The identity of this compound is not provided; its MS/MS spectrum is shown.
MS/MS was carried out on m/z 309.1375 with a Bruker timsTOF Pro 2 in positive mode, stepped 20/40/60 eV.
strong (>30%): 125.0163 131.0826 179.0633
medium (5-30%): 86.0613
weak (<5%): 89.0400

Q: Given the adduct [M+H]+, what is the neutral mass? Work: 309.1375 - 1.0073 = 308.1302 Da.
Mass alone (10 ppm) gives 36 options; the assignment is C16H21ClN2O2, error +3.5 ppm, RDBE 7.
What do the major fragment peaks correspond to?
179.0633 C11H12Cl+, loss of C5H10N2O2
131.0826 C5H11N2O2+, loss of C11H11Cl
125.0163 C7H6Cl+, loss of C9H16N2O2; chlorobenzyl
86.0613 C4H8NO+, loss of C12H14ClNO
The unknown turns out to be N-[1-(4-chlorophenyl)cyclopentyl]morpholine-2-carboxamide; its formula is C16H21ClN2O2 and its SMILES is O1CCNCC1C(=O)NC1(c2ccc(Cl)cc2)CCCC1.
